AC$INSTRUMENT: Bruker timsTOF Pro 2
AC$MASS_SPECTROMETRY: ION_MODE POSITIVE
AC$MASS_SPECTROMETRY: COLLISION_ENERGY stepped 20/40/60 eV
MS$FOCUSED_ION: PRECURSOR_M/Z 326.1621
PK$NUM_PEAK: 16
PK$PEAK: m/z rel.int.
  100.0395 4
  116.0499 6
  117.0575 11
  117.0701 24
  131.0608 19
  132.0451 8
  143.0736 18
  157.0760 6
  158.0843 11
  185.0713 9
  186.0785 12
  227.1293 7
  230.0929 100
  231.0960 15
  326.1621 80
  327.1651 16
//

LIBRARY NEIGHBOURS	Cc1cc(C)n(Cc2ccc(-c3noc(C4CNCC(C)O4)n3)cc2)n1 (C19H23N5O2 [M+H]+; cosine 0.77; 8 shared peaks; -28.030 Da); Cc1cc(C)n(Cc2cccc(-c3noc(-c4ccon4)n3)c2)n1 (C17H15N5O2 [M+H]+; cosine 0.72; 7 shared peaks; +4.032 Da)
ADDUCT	[M+H]+
FORMULA	C17H19N5O2
FRAGMENTS	230.0929 C12H12N3O2+, 158.0843 C10H10N2+, 131.0608 C8H7N2+
NAME	3-(3-{3-[(3,5-dimethyl-1H-pyrazol-1-yl)methyl]phenyl}-1,2,4-oxadiazol-5-yl)propanamide
SMILES	Cc1cc(C)n(Cc2cccc(-c3noc(CCC(N)=O)n3)c2)n1
